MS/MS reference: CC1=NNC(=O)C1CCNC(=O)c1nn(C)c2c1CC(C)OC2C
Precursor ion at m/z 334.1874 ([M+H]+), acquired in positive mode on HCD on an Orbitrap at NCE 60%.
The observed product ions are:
| m/z | интенсивность | отнесение |
| :--- | :--- | :--- |
| 167.0815 | 100.0 | C8H11N2O2+ |
| 149.0708 | 61.9 | C8H9N2O+ |
| 125.0707 | 51.6 | C6H9N2O+ |
| 211.1078 | 47.1 |  |
| 82.0650 | 16.2 | C5H8N+ |
| 193.0970 | 11.4 | C10H13N2O2+ |
| 95.0490 | 6.1 | C6H7O+ |
| 80.0493 | 4.9 | C5H6N+ |
| 94.0650 | 3.6 | C6H8N+ |
| 97.0760 | 2.8 | C5H9N2+ |
| 91.0543 | 2.7 |  |
| 56.0494 | 2.4 | C3H6N+ |
| 113.0707 | 2.2 | C5H9N2O+ |
| 69.0698 | 2.2 | C5H9+ |
| 55.0542 | 2.1 | C4H7+ |
| 53.0386 | 2.1 | C4H5+ |
